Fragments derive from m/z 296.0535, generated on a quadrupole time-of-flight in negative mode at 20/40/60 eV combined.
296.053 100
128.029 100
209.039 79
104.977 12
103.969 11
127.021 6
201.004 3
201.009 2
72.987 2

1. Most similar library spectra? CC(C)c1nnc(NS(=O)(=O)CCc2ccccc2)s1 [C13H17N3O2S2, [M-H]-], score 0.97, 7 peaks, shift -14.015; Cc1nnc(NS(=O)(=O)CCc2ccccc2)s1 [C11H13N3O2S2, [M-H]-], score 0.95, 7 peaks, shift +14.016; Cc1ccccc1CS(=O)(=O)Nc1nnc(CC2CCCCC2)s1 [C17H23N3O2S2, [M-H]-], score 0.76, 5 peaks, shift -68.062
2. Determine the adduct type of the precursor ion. [M-H]-
3. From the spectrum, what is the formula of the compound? C12H15N3O2S2
4. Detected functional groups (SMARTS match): sulfonamide, benzene ring
5. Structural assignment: CCc1nnc(NS(=O)(=O)CCc2ccccc2)s1
